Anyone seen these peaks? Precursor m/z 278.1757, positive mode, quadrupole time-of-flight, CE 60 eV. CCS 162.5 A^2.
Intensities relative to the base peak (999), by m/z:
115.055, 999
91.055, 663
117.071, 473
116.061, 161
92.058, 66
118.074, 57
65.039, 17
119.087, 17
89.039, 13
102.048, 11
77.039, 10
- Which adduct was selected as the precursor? [M+H]+
- Molecular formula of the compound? C16H23NO3
- Structure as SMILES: c12cccc(CN3CC(O)CC3COC)c1CCOC2
